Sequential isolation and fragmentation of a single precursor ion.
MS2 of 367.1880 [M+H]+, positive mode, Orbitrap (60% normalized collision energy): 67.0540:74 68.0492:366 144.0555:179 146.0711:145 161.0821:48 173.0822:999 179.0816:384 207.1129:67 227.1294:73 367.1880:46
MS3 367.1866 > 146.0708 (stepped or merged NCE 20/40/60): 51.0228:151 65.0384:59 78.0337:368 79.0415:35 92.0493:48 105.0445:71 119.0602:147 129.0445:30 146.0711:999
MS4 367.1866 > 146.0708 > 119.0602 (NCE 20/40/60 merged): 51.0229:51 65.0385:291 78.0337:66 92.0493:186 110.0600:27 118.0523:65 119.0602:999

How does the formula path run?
C19H23N6O2+ -(C11H15N3O2)-> C8H8N3+ -(CHN)-> C7H7N2+
Formula: C19H22N6O2
Smiles: Cc1nc(N2CCC(N3CC(=O)N(C4CC4)C3=O)CC2)c2ccncc2n1
